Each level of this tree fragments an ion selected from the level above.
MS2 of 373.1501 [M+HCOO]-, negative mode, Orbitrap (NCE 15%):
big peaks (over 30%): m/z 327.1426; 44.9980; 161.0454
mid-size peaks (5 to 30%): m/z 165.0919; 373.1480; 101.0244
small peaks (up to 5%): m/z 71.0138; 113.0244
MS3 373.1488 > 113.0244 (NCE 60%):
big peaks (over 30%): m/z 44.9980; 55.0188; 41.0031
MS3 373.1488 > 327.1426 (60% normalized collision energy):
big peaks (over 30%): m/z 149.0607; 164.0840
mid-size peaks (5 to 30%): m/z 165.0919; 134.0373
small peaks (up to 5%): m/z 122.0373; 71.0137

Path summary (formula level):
C17H25O9- -(C12H20O6)-> C5H5O3-
C17H25O9- -(CH2O2)-> C16H23O7-
1. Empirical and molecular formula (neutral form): C16H24O7
2. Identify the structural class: Carbohydrates and carbohydrate conjugates
3. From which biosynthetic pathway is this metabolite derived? Terpenoids / Monoterpenoids / Menthane monoterpenoids
4. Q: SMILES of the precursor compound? Cc1cc(O)c(C(C)C)cc1OC1OC(CO)C(O)C(O)C1O
5. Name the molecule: Zataroside B
6. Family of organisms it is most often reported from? Lamiaceae
